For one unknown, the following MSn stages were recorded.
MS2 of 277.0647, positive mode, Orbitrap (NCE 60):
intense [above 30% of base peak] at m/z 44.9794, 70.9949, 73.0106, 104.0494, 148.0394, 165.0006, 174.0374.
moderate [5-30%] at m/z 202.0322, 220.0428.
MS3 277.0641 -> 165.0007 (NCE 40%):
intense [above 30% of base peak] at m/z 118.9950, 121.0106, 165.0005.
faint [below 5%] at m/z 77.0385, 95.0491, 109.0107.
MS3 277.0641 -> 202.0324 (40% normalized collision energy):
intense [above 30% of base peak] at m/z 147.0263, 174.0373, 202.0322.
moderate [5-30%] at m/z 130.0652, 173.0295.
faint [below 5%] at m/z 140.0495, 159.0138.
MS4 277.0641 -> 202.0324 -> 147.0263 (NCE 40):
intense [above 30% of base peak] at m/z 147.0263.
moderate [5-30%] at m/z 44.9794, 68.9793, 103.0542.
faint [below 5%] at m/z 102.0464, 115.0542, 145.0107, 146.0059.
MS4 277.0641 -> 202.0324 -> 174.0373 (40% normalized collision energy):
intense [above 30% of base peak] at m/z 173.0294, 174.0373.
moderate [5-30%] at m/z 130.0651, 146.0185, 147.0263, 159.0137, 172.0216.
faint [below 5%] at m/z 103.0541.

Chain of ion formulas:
C13H13N2O3S+ -(C2H5NO2)-> C11H8NOS+ -(C2HNO)-> C9H7S+
C13H13N2O3S+ -(C2H5NO2)-> C11H8NOS+ -(CO)-> C10H8NS+
1. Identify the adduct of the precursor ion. [M+H]+
2. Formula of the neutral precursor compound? C13H12N2O3S
3. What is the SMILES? CNC(=O)c1sc(-c2cccc(C(=O)O)c2)nc1C
